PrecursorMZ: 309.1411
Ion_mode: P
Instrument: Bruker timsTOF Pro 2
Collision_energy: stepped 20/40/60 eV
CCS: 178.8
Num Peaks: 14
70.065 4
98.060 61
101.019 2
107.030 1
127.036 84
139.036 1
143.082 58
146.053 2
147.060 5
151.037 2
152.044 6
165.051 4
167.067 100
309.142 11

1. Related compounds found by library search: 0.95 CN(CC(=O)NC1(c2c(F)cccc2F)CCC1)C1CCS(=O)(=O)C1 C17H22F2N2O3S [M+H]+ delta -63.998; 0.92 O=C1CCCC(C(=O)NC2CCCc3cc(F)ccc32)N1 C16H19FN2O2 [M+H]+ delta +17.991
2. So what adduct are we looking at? [M+H]+
3. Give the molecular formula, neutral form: C16H18F2N2O2
4. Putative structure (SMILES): O=C1CCCC(C(=O)NC2CCCc3c(F)cc(F)cc32)N1
